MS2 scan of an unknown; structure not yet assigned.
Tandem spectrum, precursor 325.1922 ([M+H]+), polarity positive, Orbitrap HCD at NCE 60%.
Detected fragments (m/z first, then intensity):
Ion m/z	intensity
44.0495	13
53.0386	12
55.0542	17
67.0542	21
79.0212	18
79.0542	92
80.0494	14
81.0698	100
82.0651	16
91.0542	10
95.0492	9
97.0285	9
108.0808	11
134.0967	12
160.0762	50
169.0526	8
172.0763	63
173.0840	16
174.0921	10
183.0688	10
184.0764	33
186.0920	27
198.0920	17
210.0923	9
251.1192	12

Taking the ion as [M+H]+, the neutral mass is 325.1922 - 1.0073 = 324.1849 Da.
My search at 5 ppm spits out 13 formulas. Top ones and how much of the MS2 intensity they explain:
C10H25FN8OS -2.1 ppm, 72%
C11H26FN6O2P +3.2 ppm, 72%
C20H24N2O2 +3.5 ppm, 97%
C10H22F2N8O2 +4.8 ppm, 82%
Assigned: C20H24N2O2; ppm error +3.5; rings + double bonds 10.
Consistent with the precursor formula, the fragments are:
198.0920 C13H12NO+, loss of C7H13NO
186.0920 C12H12NO+, loss of C8H13NO
184.0764 C12H10NO+, loss of C8H15NO
172.0763 C11H10NO+, loss of C9H15NO
160.0762 C10H10NO+, loss of C10H15NO
81.0698 C6H9+, loss of C14H16N2O2
79.0542 C6H7+, loss of C14H18N2O2
67.0542 C5H7+, loss of C15H18N2O2
55.0542 C4H7+, loss of C16H18N2O2
The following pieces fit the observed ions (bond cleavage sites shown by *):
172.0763 *C(*)c1ccnc2ccc(OC)cc12
160.0762 *c1ccnc2ccc(OC)cc12
55.0542 *CC(*)C=C
Answer: C20H24N2O2, C=CC1CN2CCC1CC2C(O)c1ccnc2ccc(OC)cc12
Structural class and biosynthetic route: Alkaloids > Tryptophan alkaloids
